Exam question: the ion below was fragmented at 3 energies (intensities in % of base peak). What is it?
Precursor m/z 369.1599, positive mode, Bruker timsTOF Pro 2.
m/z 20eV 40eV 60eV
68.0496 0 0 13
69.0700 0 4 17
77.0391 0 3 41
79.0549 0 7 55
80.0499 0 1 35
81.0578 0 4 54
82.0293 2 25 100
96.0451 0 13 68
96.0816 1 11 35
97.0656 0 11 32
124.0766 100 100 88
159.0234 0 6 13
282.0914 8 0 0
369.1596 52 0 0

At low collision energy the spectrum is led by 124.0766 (C7H10NO+); at high energy, 82.0293 (C4H4NO+) takes over.
Adduct	[M+H]+
Fragments	124.0766 C7H10NO+; 96.0816 C6H10N+; 96.0451 C5H6NO+; 82.0293 C4H4NO+; 81.0578 C5H7N+; 80.0499 C5H6N+; 68.0496 C4H6N+
Formula	C16H24N4O4S
Smiles	Cc1nn(Cc2ncoc2C(C)C)c(C)c1S(=O)(=O)N1CCOCC1
